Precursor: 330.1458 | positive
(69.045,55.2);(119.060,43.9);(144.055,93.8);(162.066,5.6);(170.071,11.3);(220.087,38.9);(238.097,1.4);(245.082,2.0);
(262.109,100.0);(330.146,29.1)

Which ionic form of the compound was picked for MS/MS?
[M+H]+
So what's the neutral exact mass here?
329.1389
Candidate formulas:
C12H22F3N3O2S (+0.1 ppm), C10H19N9O2S (+0.9 ppm), C18H15N7 (-1.1 ppm), C13H26F2NO2PS (-1.4 ppm), C15H16FN7O (-4.6 ppm); 22 CHNOPSFCl formulas within 5 ppm
Formula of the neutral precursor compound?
C18H15N7
Identify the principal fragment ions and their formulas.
262.109 C15H12N5+, 69.045 C3H5N2+
What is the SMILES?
c1ccc(Nc2nc(Nc3ccccc3)nc(-n3cccn3)n2)cc1
Instrument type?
Orbitrap ID-X
Which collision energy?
NCE 45%
